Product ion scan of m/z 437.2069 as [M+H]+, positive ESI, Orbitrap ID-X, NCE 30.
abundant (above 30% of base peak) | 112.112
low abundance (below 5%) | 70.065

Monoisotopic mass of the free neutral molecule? 436.1998
Product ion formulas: 112.112 C7H14N+
Propose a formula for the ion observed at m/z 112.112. C7H14N+
The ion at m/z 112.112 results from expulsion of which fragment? C18H15NO5
Empirical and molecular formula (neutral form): C25H28N2O5
How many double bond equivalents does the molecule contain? 13
Molecular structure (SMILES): COc1ccc(-c2c(NC(=O)CN3CCC(C)CC3)oc3ccccc3c2=O)cc1OC
